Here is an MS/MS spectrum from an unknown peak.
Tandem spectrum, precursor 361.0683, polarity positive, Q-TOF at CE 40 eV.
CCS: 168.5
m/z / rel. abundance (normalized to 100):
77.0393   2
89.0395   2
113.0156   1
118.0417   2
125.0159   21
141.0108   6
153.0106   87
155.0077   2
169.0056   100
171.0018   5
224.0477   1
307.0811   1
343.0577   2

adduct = [M+H]+
formula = C14H12ClF3N4O2
smiles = O=C(O)c1ccc(Cl)c(CN2CCn3c(nnc3C(F)(F)F)C2)c1
